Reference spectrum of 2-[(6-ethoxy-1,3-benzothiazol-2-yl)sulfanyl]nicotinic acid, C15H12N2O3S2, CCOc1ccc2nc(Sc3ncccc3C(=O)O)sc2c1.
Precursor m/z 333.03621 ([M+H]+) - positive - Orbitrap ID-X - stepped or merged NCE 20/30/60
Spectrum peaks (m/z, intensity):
(96.04428 9) "C5H6NO+"; (138.00080 26) "C6H4NOS+"; (151.00853 16) "C7H5NOS+"; (183.05530 8); (211.05016 17); (257.99131 6) "C12H6N2OS2+"; (258.99911 28) "C12H7N2OS2+"; (261.01488 9) "C12H9N2OS2+"; (286.99430 21) "C13H7N2O2S2+"; (289.04645 22) "C14H13N2OS2+"; (315.02557 67) "C15H11N2O2S2+"; (333.03630 100) "C15H13N2O3S2+"
